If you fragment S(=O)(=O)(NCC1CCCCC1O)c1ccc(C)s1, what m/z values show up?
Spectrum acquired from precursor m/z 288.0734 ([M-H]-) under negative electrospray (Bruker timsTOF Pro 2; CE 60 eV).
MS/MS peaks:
77.966 = 100, 95.051 = 7, 95.054 = 3,
97.012 = 78, 97.066 = 3, 175.985 = 18
